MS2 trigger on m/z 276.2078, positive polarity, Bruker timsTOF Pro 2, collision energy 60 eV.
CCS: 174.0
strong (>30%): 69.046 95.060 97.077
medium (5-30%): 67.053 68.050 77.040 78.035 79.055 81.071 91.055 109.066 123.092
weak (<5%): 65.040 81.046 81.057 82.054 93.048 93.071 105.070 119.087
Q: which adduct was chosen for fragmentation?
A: [M+H]+
Q: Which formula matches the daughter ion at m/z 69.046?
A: C3H5N2+
Q: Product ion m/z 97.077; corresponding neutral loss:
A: C11H17NO
Q: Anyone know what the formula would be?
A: C16H25N3O
Q: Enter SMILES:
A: C12(CCC1)C(NC(C)c1cnn(CC)c1)C1CCOC12
Q: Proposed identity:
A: N-[1-(1-ethyl-1H-pyrazol-4-yl)ethyl]-4-oxaspiro[bicyclo[3.2.0]heptane-6,1'-cyclobutan]-7-amine
